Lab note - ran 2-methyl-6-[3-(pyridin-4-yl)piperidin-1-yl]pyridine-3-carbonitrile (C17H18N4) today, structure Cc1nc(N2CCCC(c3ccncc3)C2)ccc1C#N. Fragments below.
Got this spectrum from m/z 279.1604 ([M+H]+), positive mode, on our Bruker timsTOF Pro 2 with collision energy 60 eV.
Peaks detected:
77.039 (124, C6H5+), 79.042 (89, C5H5N+), 90.034 (250, C6H4N+), 91.055 (164, C7H7+), 92.050 (137, C6H6N+), 93.057 (147, C6H7N+), 103.055 (128, C8H7+), 104.050 (207, C7H6N+), 105.057 (189, C7H7N+), 117.045 (341, C7H5N2+), 117.058 (298, C8H7N+), 118.065 (234, C8H8N+), 119.061 (116, C7H7N2+), 120.081 (999, C8H10N+), 130.066 (461, C9H8N+), 160.087 (135, C9H10N3+)
